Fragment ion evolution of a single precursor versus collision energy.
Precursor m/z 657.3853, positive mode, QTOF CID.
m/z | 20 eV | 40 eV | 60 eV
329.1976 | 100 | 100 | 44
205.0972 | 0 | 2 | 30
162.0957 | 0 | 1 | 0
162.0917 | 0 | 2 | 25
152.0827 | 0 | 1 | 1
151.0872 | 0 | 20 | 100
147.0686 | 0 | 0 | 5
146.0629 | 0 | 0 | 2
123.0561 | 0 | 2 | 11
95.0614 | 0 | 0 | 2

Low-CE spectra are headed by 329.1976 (C18H25N4O2+); high-CE spectra are headed by 151.0872 (C8H11N2O+).
Adduct: [2M+H]+. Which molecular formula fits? C18H24N4O2. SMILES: CCn1nc(C)c(C(=O)N2CCC(c3cccnc3OC)C2)c1C. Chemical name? 3-[1-(1-ethyl-3,5-dimethyl-1H-pyrazole-4-carbonyl)pyrrolidin-3-yl]-2-methoxypyridine.
